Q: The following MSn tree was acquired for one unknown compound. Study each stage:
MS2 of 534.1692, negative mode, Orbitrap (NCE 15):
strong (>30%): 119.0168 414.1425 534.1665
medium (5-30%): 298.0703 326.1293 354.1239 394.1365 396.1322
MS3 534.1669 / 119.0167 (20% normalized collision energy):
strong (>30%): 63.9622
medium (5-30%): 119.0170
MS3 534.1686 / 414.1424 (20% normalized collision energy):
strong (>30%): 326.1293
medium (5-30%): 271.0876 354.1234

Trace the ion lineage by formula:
C23H28F4N3O5S-, minus C19H21F4N3O3 gives C4H7O2S-
- Give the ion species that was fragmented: [M-H]-
- Identify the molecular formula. C23H29F4N3O5S
- Give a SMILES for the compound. CCC(NC(=O)C(CS(=O)(=O)CC1CC1)NC(c1ccc(F)cc1)C(F)(F)F)C(=O)C(=O)NC1CC1
